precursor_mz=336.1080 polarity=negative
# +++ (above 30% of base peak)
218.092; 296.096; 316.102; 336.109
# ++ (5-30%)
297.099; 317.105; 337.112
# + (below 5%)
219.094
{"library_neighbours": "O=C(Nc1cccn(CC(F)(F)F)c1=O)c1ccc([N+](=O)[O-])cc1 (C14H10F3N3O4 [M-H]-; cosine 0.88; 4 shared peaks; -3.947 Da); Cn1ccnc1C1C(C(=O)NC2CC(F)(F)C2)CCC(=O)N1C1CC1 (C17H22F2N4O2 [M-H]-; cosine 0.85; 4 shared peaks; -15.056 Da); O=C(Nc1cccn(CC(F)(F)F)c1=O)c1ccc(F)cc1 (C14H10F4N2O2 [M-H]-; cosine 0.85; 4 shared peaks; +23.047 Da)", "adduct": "[M-H]-", "formula": "C15H14F3N5O", "fragments": "316.102 C15H12F2N5O-, 296.096 C15H11FN5O-, 218.092 C9H11F3N3-", "smiles": "N#Cc1cc(C(=O)N2CCCC(c3ncc(C(F)(F)F)[nH]3)C2)c[nH]1", "instrument": "Bruker timsTOF Pro 2", "collision_energy": "20 eV", "ccs": "176.8"}
